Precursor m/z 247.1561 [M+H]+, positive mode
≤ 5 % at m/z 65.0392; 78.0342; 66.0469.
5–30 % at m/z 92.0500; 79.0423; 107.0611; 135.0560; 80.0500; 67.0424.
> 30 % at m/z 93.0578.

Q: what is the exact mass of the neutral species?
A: 246.1481
Q: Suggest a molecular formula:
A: C13H18N4O
Q: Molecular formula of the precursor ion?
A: C13H19N4O+
Q: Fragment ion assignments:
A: 135.0560 C7H7N2O+, 107.0611 C6H7N2+, 93.0578 C6H7N+, 92.0500 C6H6N+, 80.0500 C5H6N+, 79.0423 C5H5N+
Q: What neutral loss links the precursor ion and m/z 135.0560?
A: C6H12N2
Q: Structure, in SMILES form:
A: n1nc(CC(C)(C)C)oc1NCc1cccnc1
Q: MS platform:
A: Bruker timsTOF Pro 2
Q: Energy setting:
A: 60 eV
Q: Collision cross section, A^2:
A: 167.8
